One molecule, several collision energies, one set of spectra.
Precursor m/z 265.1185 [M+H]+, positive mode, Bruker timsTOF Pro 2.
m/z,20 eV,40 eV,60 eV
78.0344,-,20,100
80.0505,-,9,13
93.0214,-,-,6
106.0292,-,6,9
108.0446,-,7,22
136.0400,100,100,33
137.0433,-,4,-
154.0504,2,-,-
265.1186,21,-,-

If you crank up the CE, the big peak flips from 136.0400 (C7H6NO2+) to 78.0344 (C5H4N+).
fragments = 136.0400 C7H6NO2+; 108.0446 C6H6NO+; 80.0505 C5H6N+; 78.0344 C5H4N+
formula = C13H16N2O4
smiles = COc1ncccc1C(=O)NC1CCC(C(=O)O)C1
name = 3-(2-methoxypyridine-3-amido)cyclopentane-1-carboxylic acid
